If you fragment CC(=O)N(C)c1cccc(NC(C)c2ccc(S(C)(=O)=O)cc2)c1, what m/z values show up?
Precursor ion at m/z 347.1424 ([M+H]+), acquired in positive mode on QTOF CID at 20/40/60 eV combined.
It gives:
Product m/z|intensity
106.0659|0.10
108.0691|0.17
121.0656|0.32
122.0845|0.14
123.0926|0.47
165.1031|0.09
305.1321|1.00
347.1428|0.67
